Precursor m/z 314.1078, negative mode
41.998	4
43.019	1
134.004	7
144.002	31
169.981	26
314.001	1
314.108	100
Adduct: [M-H]-
Formula: C14H19ClFN3O2
Rdbe: 6
Smiles: CC(O)CN1CCN(C(=O)Nc2cc(F)cc(Cl)c2)CC1
Instrument: Orbitrap ID-X
Collision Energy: merged NCE 20/45/60
